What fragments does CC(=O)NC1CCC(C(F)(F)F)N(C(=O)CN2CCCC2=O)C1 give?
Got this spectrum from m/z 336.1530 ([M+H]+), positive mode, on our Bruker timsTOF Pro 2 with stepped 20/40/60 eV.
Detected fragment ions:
<peaks>
<Peak x="70.066" I="4" assignment="C4H8N+"/>
<Peak x="98.061" I="100" assignment="C5H8NO+"/>
<Peak x="126.056" I="66"/>
<Peak x="294.144" I="9" assignment="C12H19F3N3O2+"/>
<Peak x="336.153" I="35" assignment="C14H21F3N3O3+"/>
</peaks>
CCS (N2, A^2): 165.1
